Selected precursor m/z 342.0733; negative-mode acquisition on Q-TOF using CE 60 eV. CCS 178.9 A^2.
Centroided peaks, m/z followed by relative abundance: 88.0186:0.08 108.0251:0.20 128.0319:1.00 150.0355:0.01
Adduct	[M-H]-
Neutral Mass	343.0802
Fragments	128.0319 C6H4F2N-; 108.0251 C6H3FN-; 88.0186 C6H2N-
Formula	C14H15F2N3O3S
Groups	amide, benzene ring, aryl fluoride
Smiles	CC(C)c1noc(CS(=O)CC(=O)Nc2cc(F)ccc2F)n1
